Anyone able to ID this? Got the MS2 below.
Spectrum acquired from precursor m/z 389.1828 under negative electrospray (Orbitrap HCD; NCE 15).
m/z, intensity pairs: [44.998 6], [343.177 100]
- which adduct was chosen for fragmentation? [M+HCOO]-
- Exact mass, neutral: 344.1848
- Write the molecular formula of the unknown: C18H24N4O3
- Unsaturation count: 9
- Annotated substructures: phenol, urea, benzene ring, pyrazole
- Annotation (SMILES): Cc1c(C2OCCC2NC(=O)NC(C)c2cccc(O)c2)cnn1C
